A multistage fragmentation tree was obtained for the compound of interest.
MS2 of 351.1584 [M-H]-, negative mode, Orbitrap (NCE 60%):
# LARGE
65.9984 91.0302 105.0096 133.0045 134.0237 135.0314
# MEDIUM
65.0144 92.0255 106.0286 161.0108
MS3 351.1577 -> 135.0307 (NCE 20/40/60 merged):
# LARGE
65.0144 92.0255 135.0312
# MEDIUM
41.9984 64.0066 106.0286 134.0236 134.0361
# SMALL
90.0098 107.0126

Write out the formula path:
C18H19N6O2- -(C13H16N2O)-> C5H3N4O-
Formula: C18H20N6O2
Smiles: Cc1cccc(N2CCN(C(=O)c3[nH]nc4c(=O)[nH]cnc34)CC2)c1C
